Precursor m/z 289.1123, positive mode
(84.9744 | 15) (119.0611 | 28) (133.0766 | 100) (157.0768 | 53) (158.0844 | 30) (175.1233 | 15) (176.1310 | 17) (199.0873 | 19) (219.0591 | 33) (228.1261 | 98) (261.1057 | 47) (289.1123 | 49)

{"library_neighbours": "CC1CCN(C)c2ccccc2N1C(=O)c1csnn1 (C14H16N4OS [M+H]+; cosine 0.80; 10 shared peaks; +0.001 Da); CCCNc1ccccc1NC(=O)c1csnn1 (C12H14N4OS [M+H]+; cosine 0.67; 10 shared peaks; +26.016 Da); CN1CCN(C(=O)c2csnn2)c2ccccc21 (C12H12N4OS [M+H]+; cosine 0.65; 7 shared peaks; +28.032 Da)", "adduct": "[M+H]+", "candidate_formulas": "C14H16N4OS (+1.9 ppm), C9H20O10 (-2.2 ppm), C9H22FN2O3PS (-7.8 ppm); 37 CHNOPSFCl formulas within 10 ppm", "formula": "C14H16N4OS", "fragments": "176.1310 C11H16N2+, 158.0844 C10H10N2+, 157.0768 C10H9N2+, 133.0766 C8H9N2+, 119.0611 C7H7N2+", "smiles": "CC1CN(C)c2ccccc2N(C(=O)c2csnn2)C1", "instrument": "Bruker timsTOF Pro 2", "collision_energy": "20/40/60 eV combined", "ccs": "159.1"}
